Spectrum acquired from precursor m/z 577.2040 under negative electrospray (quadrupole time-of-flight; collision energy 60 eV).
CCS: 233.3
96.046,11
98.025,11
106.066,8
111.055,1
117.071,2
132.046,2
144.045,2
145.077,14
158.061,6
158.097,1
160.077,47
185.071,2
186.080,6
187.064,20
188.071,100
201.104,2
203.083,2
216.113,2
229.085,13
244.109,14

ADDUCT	[2M-H]-
FORMULA	C14H15N3O4
PRECURSOR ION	C28H29N6O8-
GROUPS	carboxylic acid, amide, benzene ring
SMILES	Cc1noc(CCC(=O)Nc2cccc(CC(=O)O)c2)n1
